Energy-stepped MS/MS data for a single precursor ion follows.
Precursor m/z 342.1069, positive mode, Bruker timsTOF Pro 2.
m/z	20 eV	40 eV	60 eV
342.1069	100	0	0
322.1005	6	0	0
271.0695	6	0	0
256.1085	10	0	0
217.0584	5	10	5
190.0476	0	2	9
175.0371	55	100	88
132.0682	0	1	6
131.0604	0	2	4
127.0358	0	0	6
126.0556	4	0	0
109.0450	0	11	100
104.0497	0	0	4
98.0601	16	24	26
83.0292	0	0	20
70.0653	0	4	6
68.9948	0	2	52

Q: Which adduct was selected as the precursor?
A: [M+H]+
Q: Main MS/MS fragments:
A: 256.1085 C14H14N3O2+; 175.0371 C8H6F3O+; 98.0601 C5H8NO+; 68.9948 CF3+
Q: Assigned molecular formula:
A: C15H14F3N3O3
Q: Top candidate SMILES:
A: CN1CC(c2nc(Cc3ccc(OC(F)(F)F)cc3)no2)CC1=O
